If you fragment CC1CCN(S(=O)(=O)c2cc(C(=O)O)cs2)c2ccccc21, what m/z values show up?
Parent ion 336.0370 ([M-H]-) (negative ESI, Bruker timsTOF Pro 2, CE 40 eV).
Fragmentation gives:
mass	abundance
146.0974	1.00
144.0824	0.06
80.9816	0.05
142.0660	0.02
Collision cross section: 175.1
